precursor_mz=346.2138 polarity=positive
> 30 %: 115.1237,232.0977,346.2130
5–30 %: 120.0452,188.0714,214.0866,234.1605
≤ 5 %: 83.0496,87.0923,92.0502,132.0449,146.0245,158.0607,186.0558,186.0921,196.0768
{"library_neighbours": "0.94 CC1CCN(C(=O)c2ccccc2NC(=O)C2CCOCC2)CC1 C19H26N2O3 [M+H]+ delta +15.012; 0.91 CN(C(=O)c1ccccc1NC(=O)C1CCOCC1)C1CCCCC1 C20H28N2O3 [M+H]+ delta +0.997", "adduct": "[M+H]+", "neutral_mass": "345.2052", "candidate_formulas": "C19H27N3O3 (+3.7 ppm), C17H29F2N3S (+4.3 ppm), C14H28ClN7O (+6.2 ppm), C16H29ClFN5 (-8.8 ppm); 26 CHNOPSFCl formulas within 10 ppm", "formula": "C19H27N3O3", "groups": "amide; tertiary amine; benzene ring", "smiles": "CN1CCCN(C(=O)c2ccccc2NC(=O)C2CCOCC2)CC1", "name": "N-[2-(4-methyl-1,4-diazepane-1-carbonyl)phenyl]oxane-4-carboxamide", "instrument": "Bruker timsTOF Pro 2", "collision_energy": "stepped 20/40/60 eV", "ccs": "179.5"}
